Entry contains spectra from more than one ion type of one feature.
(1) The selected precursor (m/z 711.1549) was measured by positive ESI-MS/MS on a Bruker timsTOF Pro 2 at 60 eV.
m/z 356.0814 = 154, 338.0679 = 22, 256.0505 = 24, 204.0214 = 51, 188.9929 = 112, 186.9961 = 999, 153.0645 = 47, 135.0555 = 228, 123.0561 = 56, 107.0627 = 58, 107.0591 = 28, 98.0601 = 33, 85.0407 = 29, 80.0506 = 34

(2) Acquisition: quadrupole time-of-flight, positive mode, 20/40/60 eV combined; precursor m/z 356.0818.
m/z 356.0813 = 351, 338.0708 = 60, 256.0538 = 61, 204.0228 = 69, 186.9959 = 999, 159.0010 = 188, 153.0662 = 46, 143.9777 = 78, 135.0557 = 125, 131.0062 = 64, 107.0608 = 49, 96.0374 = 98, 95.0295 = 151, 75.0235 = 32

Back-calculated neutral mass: 355.0738 from 711.1549 as [2M+H]+, 355.0745 from 356.0818 as [M+H]+.
1. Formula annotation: C15H15ClFN3O4
2. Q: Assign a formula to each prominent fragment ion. from the [2M+H]+ precursor, 186.9961 C8H5ClFO2+, 135.0555 C7H7N2O+, 98.0601 C5H8NO+
3. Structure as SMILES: c1n[nH]cc1OC1COCC1NC(=O)c1cc(OC)cc(Cl)c1F
4. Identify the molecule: 3-chloro-2-fluoro-5-methoxy-N-[(3S,4S)-4-(1H-pyrazol-4-yloxy)oxolan-3-yl]benzamide
